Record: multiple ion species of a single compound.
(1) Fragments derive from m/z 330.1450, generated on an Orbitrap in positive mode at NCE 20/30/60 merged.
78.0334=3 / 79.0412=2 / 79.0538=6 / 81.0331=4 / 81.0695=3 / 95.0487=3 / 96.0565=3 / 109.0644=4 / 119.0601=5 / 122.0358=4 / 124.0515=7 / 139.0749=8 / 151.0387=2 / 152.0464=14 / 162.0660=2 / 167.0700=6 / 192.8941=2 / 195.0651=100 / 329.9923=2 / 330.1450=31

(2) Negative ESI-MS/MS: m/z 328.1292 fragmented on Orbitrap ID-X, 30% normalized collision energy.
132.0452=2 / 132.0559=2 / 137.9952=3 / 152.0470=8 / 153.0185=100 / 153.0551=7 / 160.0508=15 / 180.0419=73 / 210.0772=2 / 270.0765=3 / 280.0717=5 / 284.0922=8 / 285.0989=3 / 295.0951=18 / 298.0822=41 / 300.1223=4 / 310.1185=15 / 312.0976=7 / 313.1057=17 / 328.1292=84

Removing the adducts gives 329.1377 from 330.1450 as [M+H]+; 329.1365 from 328.1292 as [M-H]-.
Give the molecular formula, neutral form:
C17H19N3O4
Fragmentation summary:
from the [M-H]- precursor, 313.1057 C16H15N3O4-; 310.1185 C17H16N3O3-; 298.0822 C15H12N3O4-; 295.0951 C16H13N3O3-; 160.0508 C8H6N3O-
What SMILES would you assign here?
c1ccc(C(C)=NNC(=O)c2cc(OC)c(OC)c(OC)c2)cn1
